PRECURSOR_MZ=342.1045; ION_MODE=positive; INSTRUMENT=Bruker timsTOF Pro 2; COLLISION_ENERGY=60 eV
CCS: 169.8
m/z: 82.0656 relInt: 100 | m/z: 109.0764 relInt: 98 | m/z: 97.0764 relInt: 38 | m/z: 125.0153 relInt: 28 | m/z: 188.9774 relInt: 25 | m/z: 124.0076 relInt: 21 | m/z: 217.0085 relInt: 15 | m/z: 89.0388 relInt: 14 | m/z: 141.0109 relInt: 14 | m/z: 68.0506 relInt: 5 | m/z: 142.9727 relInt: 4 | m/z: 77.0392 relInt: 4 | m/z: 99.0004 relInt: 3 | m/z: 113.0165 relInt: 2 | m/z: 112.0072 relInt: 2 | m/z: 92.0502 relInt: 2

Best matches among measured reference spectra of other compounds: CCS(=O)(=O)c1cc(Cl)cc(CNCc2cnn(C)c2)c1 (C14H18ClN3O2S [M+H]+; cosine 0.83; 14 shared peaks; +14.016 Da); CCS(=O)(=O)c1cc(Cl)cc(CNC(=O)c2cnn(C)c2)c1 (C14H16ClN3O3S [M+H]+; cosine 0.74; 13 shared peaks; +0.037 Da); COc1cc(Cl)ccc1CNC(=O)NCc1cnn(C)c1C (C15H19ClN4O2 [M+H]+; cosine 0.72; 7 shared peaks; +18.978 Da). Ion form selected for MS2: [M+H]+. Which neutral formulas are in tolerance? C12H15N5O7 (+0.2 ppm), C15H20ClN3O2S (+2.2 ppm), C8H19F3N3O6P (+2.5 ppm), C11H10F3N9O (+3.5 ppm); 80 CHNOPSFCl formulas within 10 ppm. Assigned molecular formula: C15H20ClN3O2S. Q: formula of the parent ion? C15H21ClN3O2S+. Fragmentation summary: 188.9774 C7H6ClO2S+; 125.0153 C7H6Cl+; 124.0076 C7H5Cl+; 109.0764 C6H9N2+; 97.0764 C5H9N2+. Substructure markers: 125.0153 = chlorobenzyl; 77.0392 = phenyl. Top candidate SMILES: CCS(=O)(=O)c1cc(Cl)cc(CNCc2c(C)n[nH]c2C)c1.
